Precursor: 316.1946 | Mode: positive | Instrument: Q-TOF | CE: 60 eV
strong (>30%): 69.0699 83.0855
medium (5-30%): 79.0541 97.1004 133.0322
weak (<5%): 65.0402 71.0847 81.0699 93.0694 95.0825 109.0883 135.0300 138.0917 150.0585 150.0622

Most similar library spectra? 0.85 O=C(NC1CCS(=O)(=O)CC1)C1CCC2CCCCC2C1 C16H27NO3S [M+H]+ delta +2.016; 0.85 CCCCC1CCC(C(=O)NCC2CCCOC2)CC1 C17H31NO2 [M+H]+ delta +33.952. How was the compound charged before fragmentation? [M+H]+. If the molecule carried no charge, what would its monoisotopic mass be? 315.1868. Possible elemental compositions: C14H23F2N5O (+0.8 ppm), C16H29NO3S (+1.6 ppm), C9H26FN7O2S (+6.5 ppm), C11H27F2N5OS (-9.9 ppm); 14 CHNOPSFCl formulas within 10 ppm. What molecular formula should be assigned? C16H29NO3S. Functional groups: amide; sulfone. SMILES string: C1CC(C(=O)NCC2CCS(=O)(=O)C2)CCC1CCCC. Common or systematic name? 4-butyl-N-[(1,1-dioxo-1lambda6-thiolan-3-yl)methyl]cyclohexane-1-carboxamide.
